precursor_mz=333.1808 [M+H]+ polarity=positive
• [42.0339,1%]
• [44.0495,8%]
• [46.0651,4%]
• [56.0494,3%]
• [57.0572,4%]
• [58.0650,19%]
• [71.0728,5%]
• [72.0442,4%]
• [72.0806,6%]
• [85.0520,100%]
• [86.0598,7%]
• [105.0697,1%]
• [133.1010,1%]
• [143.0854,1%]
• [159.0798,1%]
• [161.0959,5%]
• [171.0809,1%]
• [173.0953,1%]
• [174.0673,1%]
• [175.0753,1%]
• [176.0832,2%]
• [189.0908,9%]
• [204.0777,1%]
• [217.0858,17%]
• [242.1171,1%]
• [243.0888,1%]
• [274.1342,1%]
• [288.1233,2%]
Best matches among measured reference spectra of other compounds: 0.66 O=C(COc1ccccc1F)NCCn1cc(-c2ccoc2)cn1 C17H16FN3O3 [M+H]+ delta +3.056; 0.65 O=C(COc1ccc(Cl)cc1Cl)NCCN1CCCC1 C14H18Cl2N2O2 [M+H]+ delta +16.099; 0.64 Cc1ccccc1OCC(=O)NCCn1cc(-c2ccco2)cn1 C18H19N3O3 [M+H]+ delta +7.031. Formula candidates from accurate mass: C18H24N2O4 (-0.3 ppm), C9H26FN6O4P (-0.6 ppm), C13H27F3N2O2S (-3.0 ppm); 18 CHNOPSFCl formulas within 5 ppm. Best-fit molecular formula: C18H24N2O4. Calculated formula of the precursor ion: C18H25N2O4+. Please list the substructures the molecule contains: amide; tertiary amine; benzene ring. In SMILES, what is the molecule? O=c1oc2c(C)c(OCC(=O)NCCN(C)C)ccc2c(C)c1C. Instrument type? Orbitrap ID-X. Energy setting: NCE 60%.
